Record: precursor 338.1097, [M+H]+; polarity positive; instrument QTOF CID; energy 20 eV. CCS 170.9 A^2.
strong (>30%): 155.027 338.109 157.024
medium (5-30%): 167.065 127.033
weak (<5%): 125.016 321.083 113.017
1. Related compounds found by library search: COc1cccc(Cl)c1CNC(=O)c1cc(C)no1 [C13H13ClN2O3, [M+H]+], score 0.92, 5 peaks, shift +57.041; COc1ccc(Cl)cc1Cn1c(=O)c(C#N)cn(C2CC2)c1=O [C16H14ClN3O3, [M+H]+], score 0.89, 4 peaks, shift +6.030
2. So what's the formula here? C16H20ClN3OS
3. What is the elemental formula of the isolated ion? C16H21ClN3OS+
4. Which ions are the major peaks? 167.065 C8H11N2S+, 127.033 C5H7N2S+, 125.016 C5H5N2S+
5. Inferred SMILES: c1(Cl)cccc(OC)c1CNC1CCN(c2nccs2)CC1
